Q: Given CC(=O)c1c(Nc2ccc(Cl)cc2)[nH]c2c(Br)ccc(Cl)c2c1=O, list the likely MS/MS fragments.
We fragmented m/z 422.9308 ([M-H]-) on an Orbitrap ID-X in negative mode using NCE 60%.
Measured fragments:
65.998 (97), 78.918 (999), 147.996 (64), 151.006 (55), 203.921 (61), 228.916 (172), 300.993 (67), 380.919 (379)
